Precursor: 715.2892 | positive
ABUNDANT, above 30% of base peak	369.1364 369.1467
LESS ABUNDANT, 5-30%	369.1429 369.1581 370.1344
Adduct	[2M+Na]+
Neutral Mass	346.1504
Formula	C16H21F3N2O3
Instrument	Bruker timsTOF Pro 2
Collision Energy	60 eV
Ccs	252.8
